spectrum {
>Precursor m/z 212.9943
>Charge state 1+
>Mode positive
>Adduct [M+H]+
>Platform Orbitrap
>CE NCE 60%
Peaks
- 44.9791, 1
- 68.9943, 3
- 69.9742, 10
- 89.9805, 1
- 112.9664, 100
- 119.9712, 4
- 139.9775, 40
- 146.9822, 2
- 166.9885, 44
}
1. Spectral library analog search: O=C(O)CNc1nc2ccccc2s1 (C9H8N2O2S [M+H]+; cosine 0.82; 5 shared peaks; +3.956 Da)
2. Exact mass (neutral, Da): 211.9867
3. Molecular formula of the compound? C5H3F3N2O2S
4. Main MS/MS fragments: 166.9885 C4H2F3N2S+
5. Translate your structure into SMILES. Nc1nc(C(=O)O)c(C(F)(F)F)s1
